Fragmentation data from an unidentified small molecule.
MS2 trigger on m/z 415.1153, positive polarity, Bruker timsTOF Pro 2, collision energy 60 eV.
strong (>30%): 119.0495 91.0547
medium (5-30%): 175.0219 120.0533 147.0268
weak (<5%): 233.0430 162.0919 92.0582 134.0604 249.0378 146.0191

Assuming [M+H]+, subtracting the adduct gives 415.1153 - 1.0073 = 414.1080 Da for the neutral.
232 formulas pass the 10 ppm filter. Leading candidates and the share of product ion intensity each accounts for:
C21H14N6O4 +0.9 ppm, 100%
C17H19FN2O9 +1.4 ppm, 100%
C21H22N2O3S2 +2.0 ppm, 100%
In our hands C21H22N2O3S2 and C21H14N6O4 covered the product ions equally; we went with C21H22N2O3S2 (+2.0 ppm, RDBE 12).
How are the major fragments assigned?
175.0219 C10H7OS+, loss of C11H16N2O2S
162.0919 C10H12NO+, loss of C11H11NO2S2
147.0268 C9H7S+, loss of C12H16N2O3S
119.0495 C8H7O+, loss of C13H16N2O2S2
91.0547 C7H7+, loss of C14H16N2O3S2; benzyl/tropylium
Result: N-{[3-(ethylcarbamoyl)phenyl]methyl}-3-(methanesulfinylmethyl)-1-benzothiophene-2-carboxamide | C21H22N2O3S2 | CCNC(=O)c1cccc(CNC(=O)c2sc3ccccc3c2CS(C)=O)c1
